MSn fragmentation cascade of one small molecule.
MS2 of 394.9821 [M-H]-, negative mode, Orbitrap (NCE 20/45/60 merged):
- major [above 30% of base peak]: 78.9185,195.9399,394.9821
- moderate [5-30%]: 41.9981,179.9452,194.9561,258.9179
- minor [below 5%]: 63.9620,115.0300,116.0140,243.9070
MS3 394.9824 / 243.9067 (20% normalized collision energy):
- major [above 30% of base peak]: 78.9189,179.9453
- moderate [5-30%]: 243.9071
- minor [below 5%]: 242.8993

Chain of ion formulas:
C14H12BrN4O3S-, minus C7H9N3O gives C7H3BrNO2S-
formula: C14H13BrN4O3S
smiles: Cc1c(CC(=O)NS(=O)(=O)c2cc(Br)cc(C#N)c2)cnn1C
